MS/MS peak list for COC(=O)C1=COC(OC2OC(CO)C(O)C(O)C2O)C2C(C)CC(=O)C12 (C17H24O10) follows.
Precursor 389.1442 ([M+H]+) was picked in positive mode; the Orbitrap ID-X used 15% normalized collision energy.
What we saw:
[357.1185, 3]
[227.0920, 48]
[213.0763, 11]
[195.0656, 100]
